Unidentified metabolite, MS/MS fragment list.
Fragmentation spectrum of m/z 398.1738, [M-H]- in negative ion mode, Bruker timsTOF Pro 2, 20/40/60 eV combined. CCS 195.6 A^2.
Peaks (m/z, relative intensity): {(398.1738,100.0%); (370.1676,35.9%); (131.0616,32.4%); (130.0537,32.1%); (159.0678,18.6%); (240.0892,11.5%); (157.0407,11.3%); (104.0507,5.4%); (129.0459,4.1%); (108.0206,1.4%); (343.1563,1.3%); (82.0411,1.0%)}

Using [M-H]-, the arithmetic 398.1738 + 1.0073 gives 399.1811 Da for M.
Candidates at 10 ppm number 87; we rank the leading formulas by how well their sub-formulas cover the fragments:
C22H21N7O +0.8 ppm, 100%
C14H25N9O3S +2.4 ppm, 93%
C19H30FN3OS2 -0.9 ppm, 88%
C18H26FN3O6 +1.3 ppm, 88%
In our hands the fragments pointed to C22H21N7O: +0.8 ppm, RDBE 16.
Annotated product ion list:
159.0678 C8H7N4-, loss of C14H13N3O
104.0507 C7H6N-, loss of C15H14N6O
Substructure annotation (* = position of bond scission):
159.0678 *Cc1ccc(-n2cnnn2)cc1
Hence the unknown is O=C(Cc1ccc(-n2cnnn2)cc1)Nc1ccnn1C1CCCc2ccccc21, corresponding to C22H21N7O.
